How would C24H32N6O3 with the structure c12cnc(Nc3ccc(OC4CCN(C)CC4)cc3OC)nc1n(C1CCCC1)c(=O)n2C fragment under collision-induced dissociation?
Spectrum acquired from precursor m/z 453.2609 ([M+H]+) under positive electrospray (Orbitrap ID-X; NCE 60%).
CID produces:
#1 [44.0494, 4] = C2H6N+
#2 [55.0541, 12] = C4H7+
#3 [70.0649, 26] = C4H8N+
#4 [96.0807, 3] = C6H10N+
#5 [98.0963, 100] = C6H12N+
#6 [99.1041, 2] = C6H13N+
#7 [256.0835, 14] = C12H10N5O2+
#8 [288.1102, 8] = C13H14N5O3+
